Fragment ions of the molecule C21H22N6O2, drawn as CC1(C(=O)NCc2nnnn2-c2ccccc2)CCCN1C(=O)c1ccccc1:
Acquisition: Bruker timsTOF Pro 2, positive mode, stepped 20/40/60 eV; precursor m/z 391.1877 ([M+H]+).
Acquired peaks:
# > 30 %
188.1080 [C12H14NO+]	105.0344 [C7H5O+]
# 5–30 %
216.1026 [C13H14NO2+]	77.0390 [C6H5+]
# ≤ 5 %
391.1877 [C21H23N6O2+]
CCS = 193.5
